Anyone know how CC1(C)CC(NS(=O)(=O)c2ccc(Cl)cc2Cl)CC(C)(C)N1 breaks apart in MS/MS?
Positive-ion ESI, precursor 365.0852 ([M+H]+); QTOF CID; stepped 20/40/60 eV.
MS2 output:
n	M/Z	rel. int.	ion
1	365.086	999	C15H23Cl2N2O2S+
2	291.996	310	C11H12Cl2NO2S+
3	144.961	280	C6H3Cl2+
4	140.144	258	C9H18N+
5	208.923	203	C6H3Cl2O2S+
6	160.956	156
7	123.117	154	C9H15+
8	83.073	153	C5H9N+
